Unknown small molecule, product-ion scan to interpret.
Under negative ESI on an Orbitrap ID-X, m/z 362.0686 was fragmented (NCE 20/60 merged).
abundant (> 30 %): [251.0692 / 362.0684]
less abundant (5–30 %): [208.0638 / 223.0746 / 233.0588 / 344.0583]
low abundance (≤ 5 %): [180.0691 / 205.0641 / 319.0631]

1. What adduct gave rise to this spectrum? [M-H]-
2. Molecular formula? C20H14ClN3O2
3. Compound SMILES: NC(=O)c1ccc2nc(-c3ccc(Oc4ccc(Cl)cc4)cc3)[nH]c2c1
